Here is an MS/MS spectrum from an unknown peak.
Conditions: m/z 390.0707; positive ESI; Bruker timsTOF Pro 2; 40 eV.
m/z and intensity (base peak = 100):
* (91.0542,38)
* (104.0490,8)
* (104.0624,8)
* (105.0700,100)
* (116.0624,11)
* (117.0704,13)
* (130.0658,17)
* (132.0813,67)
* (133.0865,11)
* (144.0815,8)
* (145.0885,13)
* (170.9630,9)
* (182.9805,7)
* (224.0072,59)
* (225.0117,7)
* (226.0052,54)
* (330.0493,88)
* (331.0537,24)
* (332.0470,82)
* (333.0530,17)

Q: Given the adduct [M+H]+, what is the neutral mass? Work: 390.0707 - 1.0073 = 389.0634 Da.
Allowing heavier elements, C19H20BrNO3 fits at +2.0 ppm (RDBE 10).
How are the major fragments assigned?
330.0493 C17H17BrNO+, loss of C2H4O2
224.0072 C10H11BrN+, loss of C9H10O3
132.0813 C9H10N+, loss of C10H11BrO3
105.0700 C8H9+, loss of C11H12BrNO3
91.0542 C7H7+, loss of C12H14BrNO3; benzyl/tropylium
Fragment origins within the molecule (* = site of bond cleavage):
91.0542 *C(*)c1ccccc1
What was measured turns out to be COC(C(=O)N1CCOC(c2ccc(Br)cc2)C1)c1ccccc1, i.e. C19H20BrNO3.
